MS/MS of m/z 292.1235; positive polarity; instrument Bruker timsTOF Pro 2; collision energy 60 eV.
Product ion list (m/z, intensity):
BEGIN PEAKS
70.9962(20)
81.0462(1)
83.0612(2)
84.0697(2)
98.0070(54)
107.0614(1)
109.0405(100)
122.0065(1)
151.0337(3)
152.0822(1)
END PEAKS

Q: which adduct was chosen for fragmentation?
[M+H]+
Suggest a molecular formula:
C13H17N5OS
Identify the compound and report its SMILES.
Cn1nccc1C(=O)N1CCN(Cc2cscn2)CC1
